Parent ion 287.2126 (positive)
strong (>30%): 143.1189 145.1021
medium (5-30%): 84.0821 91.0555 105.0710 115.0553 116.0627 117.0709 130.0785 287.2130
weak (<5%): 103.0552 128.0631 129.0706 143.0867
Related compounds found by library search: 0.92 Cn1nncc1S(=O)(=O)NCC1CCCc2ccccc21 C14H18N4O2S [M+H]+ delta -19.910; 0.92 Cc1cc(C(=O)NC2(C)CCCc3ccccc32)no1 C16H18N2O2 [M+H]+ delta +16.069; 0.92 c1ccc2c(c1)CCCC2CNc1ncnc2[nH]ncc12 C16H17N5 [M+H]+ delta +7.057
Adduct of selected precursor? [M+H]+
Exact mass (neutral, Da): 286.2045
Write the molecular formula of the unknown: C18H26N2O
What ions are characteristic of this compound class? 91.0555 = benzyl/tropylium, 84.0821 = tetrahydropyridinium (piperidine type)
Unsaturation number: 7
Assigned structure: CC(=O)NC1CCN(C2CCCCc3ccccc32)CC1
MS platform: Bruker timsTOF Pro 2
Collision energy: stepped 20/40/60 eV
Collision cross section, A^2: 167.9
